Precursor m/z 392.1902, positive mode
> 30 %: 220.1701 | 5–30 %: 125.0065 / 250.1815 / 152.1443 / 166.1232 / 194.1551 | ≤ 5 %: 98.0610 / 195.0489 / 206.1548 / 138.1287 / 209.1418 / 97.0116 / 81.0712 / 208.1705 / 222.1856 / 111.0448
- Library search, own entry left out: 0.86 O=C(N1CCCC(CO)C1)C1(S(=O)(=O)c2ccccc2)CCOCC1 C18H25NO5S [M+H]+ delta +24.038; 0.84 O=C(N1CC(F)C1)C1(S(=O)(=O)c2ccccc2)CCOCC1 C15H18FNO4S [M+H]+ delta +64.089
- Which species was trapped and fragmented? [M+H]+
- Formulas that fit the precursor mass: C21H29NO4S (+3.1 ppm), C11H28ClF2N9S (-4.0 ppm), C16H27F2N5O2S (-6.2 ppm); 81 CHNOPSFCl formulas within 10 ppm
- Composition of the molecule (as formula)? C21H29NO4S
- Structure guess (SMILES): C1COCCC1(C(=O)N1CCCC2(CCCC2)C1)S(=O)(=O)c1ccccc1
- Structure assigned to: 7-[4-(benzenesulfonyl)oxane-4-carbonyl]-7-azaspiro[4.5]decane
- MS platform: Bruker timsTOF Pro 2
- CE: 40 eV
- CCS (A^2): 187.0
